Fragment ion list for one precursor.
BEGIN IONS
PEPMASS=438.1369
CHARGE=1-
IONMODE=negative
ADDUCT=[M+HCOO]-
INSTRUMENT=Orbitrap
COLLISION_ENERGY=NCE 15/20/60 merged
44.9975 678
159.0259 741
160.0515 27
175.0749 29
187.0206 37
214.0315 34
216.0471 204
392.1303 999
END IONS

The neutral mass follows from [M+HCOO]- as 438.1369 - 44.9982 = 393.1387 Da.
Elemental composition C23H23NO3S (-3.0 ppm, RDBE 13), picked from 63 formulas within 5 ppm.
Working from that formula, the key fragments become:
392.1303 C23H22NO3S-, loss of formic acid from the adduct (CH2O2)
187.0206 C11H7OS-, loss of C13H17NO4
159.0259 C10H7S-, loss of C14H17NO5
Fragment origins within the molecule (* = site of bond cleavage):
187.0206 *C(=O)c1ccc(-c2ccsc2)cc1
159.0259 *c1ccc(-c2ccsc2)cc1
Identified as COc1ccc2c(c1)CCCC2(O)CNC(=O)c1ccc(-c2ccsc2)cc1 (molecular formula C23H23NO3S).
